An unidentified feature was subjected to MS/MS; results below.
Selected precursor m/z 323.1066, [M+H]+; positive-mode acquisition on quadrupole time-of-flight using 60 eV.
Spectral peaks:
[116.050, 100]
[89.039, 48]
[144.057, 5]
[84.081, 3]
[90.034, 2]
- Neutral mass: 322.0987
- Fragment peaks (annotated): 116.050 C8H6N+; 89.039 C7H5+; 84.081 C5H10N+
- Peak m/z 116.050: C8H6N+
- Identify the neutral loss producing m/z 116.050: C7H13NO4S
- Substructure-indicative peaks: 84.081 = tetrahydropyridinium (piperidine type)
- Formula: C15H18N2O4S
- What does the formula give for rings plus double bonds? 8
- Elucidated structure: N#CCc1cccc(S(=O)(=O)N2CCCCC2CC(=O)O)c1
- Chemical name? 2-{1-[3-(cyanomethyl)benzenesulfonyl]piperidin-2-yl}acetic acid
